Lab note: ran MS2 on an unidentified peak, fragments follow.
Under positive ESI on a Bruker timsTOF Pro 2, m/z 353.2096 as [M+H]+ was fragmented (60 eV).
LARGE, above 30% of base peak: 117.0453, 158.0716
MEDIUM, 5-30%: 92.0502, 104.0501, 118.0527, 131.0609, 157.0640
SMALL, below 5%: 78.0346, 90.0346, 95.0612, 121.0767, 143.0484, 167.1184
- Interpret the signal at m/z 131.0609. C8H7N2+
- Anyone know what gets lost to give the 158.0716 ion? C10H17N3O
- Give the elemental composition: C19H24N6O
- What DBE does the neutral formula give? 11
- Enter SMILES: [nH]1ccnc1C(NCC1CCCOC1c1ccnn1C)c1ccccn1
